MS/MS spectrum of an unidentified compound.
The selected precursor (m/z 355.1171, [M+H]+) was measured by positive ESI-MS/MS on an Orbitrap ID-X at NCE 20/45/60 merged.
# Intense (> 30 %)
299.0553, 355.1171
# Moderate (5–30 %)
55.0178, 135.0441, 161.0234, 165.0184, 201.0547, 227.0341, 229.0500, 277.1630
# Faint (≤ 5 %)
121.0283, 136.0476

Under [M+H]+, neutral M equals 355.1171 - 1.0073 = 354.1098 Da.
Entry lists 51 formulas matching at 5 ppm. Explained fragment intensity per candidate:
C18H20F2O3S -0.8 ppm, 93%
C9H22F3N4O3PS -1.2 ppm, 82%
C20H18O6 -1.5 ppm, 93%
C13H18N6O4S -3.4 ppm, 88%
Coverage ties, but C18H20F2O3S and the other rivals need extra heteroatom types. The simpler C20H18O6 is right (-1.5 ppm; RDBE 12).
Top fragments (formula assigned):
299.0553 C16H11O6+, loss of butene (C4H8)
229.0500 C13H9O4+, loss of C7H10O2
227.0341 C13H7O4+, loss of C7H12O2
201.0547 C12H9O3+, loss of C8H10O3
161.0234 C9H5O3+, loss of C11H14O3
135.0441 C8H7O2+, loss of C12H12O4
For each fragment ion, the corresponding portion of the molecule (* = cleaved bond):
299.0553 *Cc1c(O)cc(O)c2c(=O)c(-c3ccc(O)cc3O)coc12
Verdict: 2,3-Dehydrokievitone, formula C20H18O6, SMILES C(C=C(C)C)c1c(O)cc(O)c2c(=O)c(-c3ccc(O)cc3O)coc12.
Natural-product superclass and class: Shikimates and Phenylpropanoids; Isoflavonoids
Common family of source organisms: Fabaceae
